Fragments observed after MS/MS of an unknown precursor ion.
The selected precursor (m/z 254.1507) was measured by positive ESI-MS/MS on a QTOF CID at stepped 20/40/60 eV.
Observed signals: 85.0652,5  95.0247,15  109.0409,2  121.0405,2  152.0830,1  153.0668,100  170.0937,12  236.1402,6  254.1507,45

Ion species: [M+H]+
Predicted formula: C12H19N3O3
Deduced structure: C1CCC(CNC(=O)c2ccn(CCOC)n2)O1
